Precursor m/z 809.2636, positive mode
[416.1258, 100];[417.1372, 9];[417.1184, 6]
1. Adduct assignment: [2M+Na]+
2. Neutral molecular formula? C18H23N3O5S
3. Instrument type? Bruker timsTOF Pro 2
4. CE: stepped 20/40/60 eV
5. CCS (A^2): 292.6
